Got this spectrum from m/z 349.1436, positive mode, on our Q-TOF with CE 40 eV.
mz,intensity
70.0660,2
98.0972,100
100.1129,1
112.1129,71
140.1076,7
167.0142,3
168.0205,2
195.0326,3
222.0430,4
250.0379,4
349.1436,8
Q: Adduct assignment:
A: [M+H]+
Q: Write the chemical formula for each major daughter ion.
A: 140.1076 C8H14NO+, 112.1129 C7H14N+, 98.0972 C6H12N+
Q: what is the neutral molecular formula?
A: C17H21ClN4O2
Q: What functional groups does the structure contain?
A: amide, methoxy, benzene ring, piperidine, aryl chloride
Q: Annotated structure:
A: COc1ccc(-c2cn(CC(=O)N3CCC(C)CC3)nn2)c(Cl)c1
